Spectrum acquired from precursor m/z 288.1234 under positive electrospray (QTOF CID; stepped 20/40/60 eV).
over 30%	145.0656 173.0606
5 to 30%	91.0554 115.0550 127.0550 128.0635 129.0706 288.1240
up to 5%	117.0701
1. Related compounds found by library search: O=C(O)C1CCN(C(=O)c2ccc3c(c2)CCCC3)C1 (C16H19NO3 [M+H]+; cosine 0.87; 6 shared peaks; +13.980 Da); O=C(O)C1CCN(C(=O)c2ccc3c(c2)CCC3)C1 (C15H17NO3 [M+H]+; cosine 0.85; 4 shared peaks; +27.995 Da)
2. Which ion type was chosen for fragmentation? [M+H]+
3. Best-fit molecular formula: C16H17NO4
4. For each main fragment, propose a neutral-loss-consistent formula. 173.0606 C11H9O2+; 145.0656 C10H9O+; 129.0706 C10H9+; 128.0635 C10H8+; 115.0550 C9H7+
5. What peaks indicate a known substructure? 91.0554 = benzyl/tropylium
6. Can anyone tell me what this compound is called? 1-(6-methyl-2H-chromene-3-carbonyl)pyrrolidine-3-carboxylic acid
7. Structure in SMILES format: Cc1ccc2c(c1)C=C(C(=O)N1CCC(C(=O)O)C1)CO2
